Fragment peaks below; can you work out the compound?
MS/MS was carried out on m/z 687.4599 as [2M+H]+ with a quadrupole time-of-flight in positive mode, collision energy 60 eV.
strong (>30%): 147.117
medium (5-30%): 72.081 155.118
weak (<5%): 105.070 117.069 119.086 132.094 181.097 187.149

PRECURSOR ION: C40H59N6O4+
FORMULA: C20H29N3O2
SMILES: CC(C)(C)c1ccc(CNC(=O)NCC2CC(=O)N(C3CC3)C2)cc1
